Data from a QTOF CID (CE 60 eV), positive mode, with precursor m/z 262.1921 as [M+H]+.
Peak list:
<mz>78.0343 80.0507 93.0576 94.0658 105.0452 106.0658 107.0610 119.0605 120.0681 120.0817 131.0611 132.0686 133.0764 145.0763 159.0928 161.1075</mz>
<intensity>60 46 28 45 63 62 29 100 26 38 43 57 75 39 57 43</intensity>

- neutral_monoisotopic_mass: 261.1841
- Proposed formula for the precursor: C15H24N3O+
- Which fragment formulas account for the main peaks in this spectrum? 159.0928 C10H11N2+, 133.0764 C8H9N2+, 119.0605 C7H7N2+, 105.0452 C6H5N2+, 78.0343 C5H4N+
- Assign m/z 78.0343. C5H4N+
- Neutral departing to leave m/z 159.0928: C5H13NO
- Anyone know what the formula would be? C15H23N3O
- Unsaturation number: 6
- Which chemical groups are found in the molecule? amide; aniline nitrogen; pyridine; piperidine
- Identify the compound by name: 4-(3-tert-butylpiperidin-1-yl)pyridine-2-carboxamide
- Proposed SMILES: C1CC(C(C)(C)C)CN(c2ccnc(C(N)=O)c2)C1
